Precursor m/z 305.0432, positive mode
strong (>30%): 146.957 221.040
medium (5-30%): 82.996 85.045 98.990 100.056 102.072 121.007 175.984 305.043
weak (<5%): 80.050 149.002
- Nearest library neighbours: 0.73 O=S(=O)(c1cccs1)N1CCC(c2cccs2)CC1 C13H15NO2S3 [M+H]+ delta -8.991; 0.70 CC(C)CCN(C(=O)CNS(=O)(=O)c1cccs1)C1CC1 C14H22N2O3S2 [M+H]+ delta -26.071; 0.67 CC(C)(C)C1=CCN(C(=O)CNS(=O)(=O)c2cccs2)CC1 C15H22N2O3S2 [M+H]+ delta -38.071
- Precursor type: [M+H]+
- So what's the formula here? C11H13FN2O3S2
- For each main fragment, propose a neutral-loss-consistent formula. 221.040 C7H10FN2O3S+, 175.984 C5H6NO2S2+, 149.002 C3H5N2O3S+, 146.957 C4H3O2S2+, 102.072 C5H9FN+, 100.056 C5H7FN+, 85.045 C5H6F+, 82.996 C4H3S+
- Detected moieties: amide, sulfonamide, thiophene
- Top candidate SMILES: O=C(CNS(=O)(=O)c1cccs1)N1CCC=C(F)C1
- Which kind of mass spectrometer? Bruker timsTOF Pro 2
- Energy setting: 20/40/60 eV combined
- CCS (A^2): 163.9
